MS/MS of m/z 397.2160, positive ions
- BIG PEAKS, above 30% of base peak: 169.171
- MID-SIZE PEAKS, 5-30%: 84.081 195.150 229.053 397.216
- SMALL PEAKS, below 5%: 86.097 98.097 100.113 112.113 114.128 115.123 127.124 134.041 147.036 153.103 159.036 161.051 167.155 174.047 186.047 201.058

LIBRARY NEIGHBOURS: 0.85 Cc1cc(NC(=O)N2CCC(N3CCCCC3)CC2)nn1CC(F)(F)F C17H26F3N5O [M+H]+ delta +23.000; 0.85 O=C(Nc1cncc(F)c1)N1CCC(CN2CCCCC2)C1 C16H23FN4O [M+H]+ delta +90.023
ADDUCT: [M+H]+
CANDIDATE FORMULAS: C21H25FN6O (+3.4 ppm), C16H32N2O9 (-5.2 ppm), C26H27F3 (+5.6 ppm), C12H29ClN10O3 (-6.4 ppm), C17H34ClFN4OS (-9.8 ppm); 72 CHNOPSFCl formulas within 10 ppm
FORMULA: C21H25FN6O
FRAGMENTS: 229.053 C11H6FN4O+; 195.150 C11H19N2O+; 169.171 C10H21N2+; 153.103 C8H13N2O+; 84.081 C5H10N+
SMILES: CC1CN(C(=O)Nc2ccn(-c3cccc(F)c3C#N)n2)CCN(C2CCC2)C1
INSTRUMENT: Bruker timsTOF Pro 2
COLLISION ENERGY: 20/40/60 eV combined
CCS: 188.2
